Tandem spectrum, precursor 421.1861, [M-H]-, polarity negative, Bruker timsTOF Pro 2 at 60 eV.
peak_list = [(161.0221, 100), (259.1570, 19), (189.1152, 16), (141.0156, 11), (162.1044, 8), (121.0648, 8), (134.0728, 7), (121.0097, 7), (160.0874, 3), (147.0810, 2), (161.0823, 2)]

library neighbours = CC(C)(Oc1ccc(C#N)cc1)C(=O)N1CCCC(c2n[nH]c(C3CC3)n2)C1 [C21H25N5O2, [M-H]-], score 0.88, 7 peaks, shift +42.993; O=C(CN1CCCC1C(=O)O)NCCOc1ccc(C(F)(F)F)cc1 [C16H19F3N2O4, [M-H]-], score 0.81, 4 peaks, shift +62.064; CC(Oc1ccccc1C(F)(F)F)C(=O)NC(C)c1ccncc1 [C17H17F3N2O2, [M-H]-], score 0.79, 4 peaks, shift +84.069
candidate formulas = C21H25F3N4O2 (+1.0 ppm), C14H22F4N10O (+4.6 ppm), C12H27N10O5P (+7.2 ppm), C11H29F3N10S2 (-8.6 ppm), C18H29ClF2N4O3 (+8.9 ppm); 136 CHNOPSFCl formulas within 10 ppm
formula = C21H25F3N4O2
precursor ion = C21H24F3N4O2-
name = 1-[3-(5-cyclopropyl-1H-1,2,4-triazol-3-yl)piperidin-1-yl]-2-methyl-2-[4-(trifluoromethyl)phenoxy]propan-1-one
smiles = CC(C)(Oc1ccc(C(F)(F)F)cc1)C(=O)N1CCCC(c2n[nH]c(C3CC3)n2)C1
